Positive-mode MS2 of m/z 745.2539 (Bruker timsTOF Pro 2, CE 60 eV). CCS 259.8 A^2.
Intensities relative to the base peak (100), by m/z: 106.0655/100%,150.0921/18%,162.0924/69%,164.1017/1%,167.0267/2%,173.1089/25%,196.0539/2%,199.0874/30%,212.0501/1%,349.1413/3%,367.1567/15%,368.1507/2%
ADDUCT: [2M+H]+
FORMULA: C20H21ClN2O3
SMILES: c1cc(CNC(=O)Cc2cc(Cl)cc3c2OCC3)ccc1C(=O)NCC
NAME: 4-{[2-(5-chloro-2,3-dihydro-1-benzofuran-7-yl)acetamido]methyl}-N-ethylbenzamide
